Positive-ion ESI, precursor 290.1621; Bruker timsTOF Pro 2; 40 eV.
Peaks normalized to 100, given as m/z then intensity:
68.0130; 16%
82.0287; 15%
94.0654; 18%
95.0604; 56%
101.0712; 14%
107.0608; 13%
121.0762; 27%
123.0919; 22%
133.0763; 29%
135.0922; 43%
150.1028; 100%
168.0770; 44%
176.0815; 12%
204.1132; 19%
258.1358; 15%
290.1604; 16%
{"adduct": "[M+H]+", "neutral_mass": "289.1539", "formula": "C14H19N5O2", "fragments": "168.0770 C7H10N3O2+; 150.1028 C8H12N3+; 95.0604 C5H7N2+", "smiles": "c1(O)cc(N2CCC(c3cnn(C)c3)C2)nc(COC)n1"}
